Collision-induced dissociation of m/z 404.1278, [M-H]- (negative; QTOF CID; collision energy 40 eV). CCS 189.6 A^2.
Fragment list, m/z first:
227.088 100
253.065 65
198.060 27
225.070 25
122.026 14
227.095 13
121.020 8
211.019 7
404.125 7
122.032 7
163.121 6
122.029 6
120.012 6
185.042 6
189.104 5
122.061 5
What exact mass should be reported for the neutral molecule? 405.1358
Precursor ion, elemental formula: C19H22N3O5S-
Key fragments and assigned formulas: 253.065 C11H13N2O3S-; 225.070 C10H13N2O2S-; 211.019 C8H7N2O3S-; 198.060 C9H12NO2S-; 122.061 C7H8NO-; 122.029 C3H8NO2S-; 121.020 C3H7NO2S-; 120.012 C3H6NO2S-
For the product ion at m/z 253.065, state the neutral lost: C8H9NO2
What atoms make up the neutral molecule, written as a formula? C19H23N3O5S
Annotation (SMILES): CC(C)NS(=O)(=O)c1cccc(CNC(=O)NCc2ccc3c(c2)OCO3)c1
